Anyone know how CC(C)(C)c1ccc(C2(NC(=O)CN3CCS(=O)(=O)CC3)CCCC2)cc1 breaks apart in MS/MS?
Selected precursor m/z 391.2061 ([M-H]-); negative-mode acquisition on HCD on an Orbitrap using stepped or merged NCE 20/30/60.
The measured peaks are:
strong: 299.2124 [C19H27N2O-]; 391.2054 [C21H31N2O3S-]; 273.1965 [C17H25N2O-]; 327.2431 [C21H31N2O-]. medium: 78.9853 [CH3O2S-]; 266.9852; 286.9915; 139.0872 [C7H11N2O-].
